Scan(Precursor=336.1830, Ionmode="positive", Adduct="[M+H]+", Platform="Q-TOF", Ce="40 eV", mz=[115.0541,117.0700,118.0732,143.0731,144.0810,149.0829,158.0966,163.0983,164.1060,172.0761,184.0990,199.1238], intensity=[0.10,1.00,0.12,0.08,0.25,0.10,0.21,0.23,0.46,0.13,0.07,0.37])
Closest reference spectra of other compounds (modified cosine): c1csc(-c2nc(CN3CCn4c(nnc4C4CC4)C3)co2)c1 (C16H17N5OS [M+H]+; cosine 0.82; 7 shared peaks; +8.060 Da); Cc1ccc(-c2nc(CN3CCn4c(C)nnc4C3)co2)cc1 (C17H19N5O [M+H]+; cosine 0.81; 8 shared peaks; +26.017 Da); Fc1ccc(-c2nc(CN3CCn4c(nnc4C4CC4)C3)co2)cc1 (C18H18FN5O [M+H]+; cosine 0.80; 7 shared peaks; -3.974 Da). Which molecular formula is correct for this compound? C19H21N5O. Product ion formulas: 199.1238 C13H15N2+; 163.0983 C8H11N4+; 144.0810 C10H10N+. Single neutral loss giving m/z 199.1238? C6H7N3O. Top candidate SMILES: Cc1ccc(-c2nc(CN3CCn4c(nnc4C4CC4)C3)co2)cc1.
